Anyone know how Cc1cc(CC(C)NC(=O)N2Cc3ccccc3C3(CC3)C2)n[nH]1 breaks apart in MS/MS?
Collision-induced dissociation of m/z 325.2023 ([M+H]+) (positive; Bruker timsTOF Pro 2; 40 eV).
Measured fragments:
95.061 [187] <C5H7N2+>
115.055 [43] <C9H7+>
123.092 [1000] <C7H11N2+>
127.055 [76] <C10H7+>
128.063 [476] <C10H8+>
130.066 [101] <C9H8N+>
131.074 [96] <C9H9N+>
141.071 [30] <C11H9+>
143.086 [501] <C11H11+>
158.097 [235] <C11H12N+>
160.113 [533] <C11H14N+>
166.099 [193] <C8H12N3O+>
